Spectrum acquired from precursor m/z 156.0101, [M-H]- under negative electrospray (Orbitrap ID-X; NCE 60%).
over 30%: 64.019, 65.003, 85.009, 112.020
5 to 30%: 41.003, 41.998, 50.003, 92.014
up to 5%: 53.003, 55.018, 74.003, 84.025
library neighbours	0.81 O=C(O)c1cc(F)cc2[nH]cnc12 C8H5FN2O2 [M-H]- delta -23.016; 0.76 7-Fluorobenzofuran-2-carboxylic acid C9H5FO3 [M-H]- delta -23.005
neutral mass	157.0175
formula	C6H4FNO3
fragments	112.020 C5H3FNO-; 64.019 C4H2N-; 41.998 CNO-
neutral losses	CO2 (carbon dioxide) to 112.020
diagnostic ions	41.998 = cyanate
rdbe	5
name	5-FLUORO-2-HYDROXYNICOTINIC ACID
smiles	c1(C(=O)O)cc(F)c[nH]c1=O
